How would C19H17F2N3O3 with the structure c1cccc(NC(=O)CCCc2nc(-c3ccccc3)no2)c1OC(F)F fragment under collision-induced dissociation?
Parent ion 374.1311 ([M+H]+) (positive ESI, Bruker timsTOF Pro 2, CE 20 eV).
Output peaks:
96.045 2 C5H6NO+
119.061 12
120.045 10 C7H6NO+
133.077 3
161.072 9
173.072 35
187.087 33
215.082 100
256.079 5
334.119 3 C19H16N3O3+
374.132 7 C19H18F2N3O3+
